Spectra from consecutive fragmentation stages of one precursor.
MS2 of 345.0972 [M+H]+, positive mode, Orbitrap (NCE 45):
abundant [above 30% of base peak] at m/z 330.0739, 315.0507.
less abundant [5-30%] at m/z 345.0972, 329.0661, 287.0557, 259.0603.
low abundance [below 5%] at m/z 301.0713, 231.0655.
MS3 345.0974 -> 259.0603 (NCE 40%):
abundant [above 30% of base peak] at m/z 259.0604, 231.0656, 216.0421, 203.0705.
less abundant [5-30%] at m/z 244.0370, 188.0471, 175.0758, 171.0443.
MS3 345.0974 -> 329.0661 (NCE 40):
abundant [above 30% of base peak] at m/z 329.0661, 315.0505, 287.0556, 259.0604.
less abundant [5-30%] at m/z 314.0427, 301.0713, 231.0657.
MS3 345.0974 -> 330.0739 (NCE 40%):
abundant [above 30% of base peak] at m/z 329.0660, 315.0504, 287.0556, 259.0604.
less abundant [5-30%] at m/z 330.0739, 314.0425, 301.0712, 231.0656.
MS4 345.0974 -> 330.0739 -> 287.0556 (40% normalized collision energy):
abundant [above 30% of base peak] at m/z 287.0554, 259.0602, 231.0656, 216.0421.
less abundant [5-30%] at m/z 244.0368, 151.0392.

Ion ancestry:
C18H17O7+ -(CH4)-> C17H13O7+
C18H17O7+ -(CH3)-> C17H14O7+ -(C2H3O)-> C15H11O6+
Formula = C18H16O7
Class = Flavonoids / O-methylated flavonoids
Smiles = c1(O)cc(OC)cc2oc(-c3ccc(O)c(OC)c3)c(OC)c(=O)c12
Name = Pachypodol
